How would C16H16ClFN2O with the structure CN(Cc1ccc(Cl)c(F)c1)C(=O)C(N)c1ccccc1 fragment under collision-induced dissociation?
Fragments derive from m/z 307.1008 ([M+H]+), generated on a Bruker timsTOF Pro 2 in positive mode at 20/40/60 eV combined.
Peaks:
high (>30%): 143.006 [C7H5ClF+] 106.065 [C7H8N+] 262.080 [C15H14ClFN+] 172.033 [C8H8ClFN+]
mid (5-30%): 91.054 [C7H7+] 79.054 [C6H7+] 184.068 183.061 107.029 [C7H4F+] 219.038 290.075 [C16H14ClFNO+] 108.037 [C7H5F+]
low (<5%): 77.038 [C6H5+] 184.033 [C9H8ClFN+] 116.991
Collision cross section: 172.2
